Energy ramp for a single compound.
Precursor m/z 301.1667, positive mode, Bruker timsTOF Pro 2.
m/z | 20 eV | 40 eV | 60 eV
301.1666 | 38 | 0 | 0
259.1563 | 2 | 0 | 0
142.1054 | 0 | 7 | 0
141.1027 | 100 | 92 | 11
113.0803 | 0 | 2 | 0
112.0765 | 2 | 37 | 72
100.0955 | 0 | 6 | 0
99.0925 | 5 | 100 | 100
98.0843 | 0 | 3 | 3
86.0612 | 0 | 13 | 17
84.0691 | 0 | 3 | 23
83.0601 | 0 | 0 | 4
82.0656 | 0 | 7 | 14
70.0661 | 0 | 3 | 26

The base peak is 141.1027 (C7H13N2O+) when the collision energy is low and 99.0925 (C5H11N2+) when it is high.
adduct: [M+H]+
fragments: 141.1027 C7H13N2O+; 112.0765 C6H10NO+; 99.0925 C5H11N2+; 86.0612 C4H8NO+; 84.0691 C4H8N2+; 82.0656 C5H8N+; 70.0661 C4H8N+
formula: C16H20N4O2
name: 3-(4-acetylpiperazin-1-yl)-N-(2-cyanophenyl)propanamide
smiles: CC(=O)N1CCN(CCC(=O)Nc2ccccc2C#N)CC1
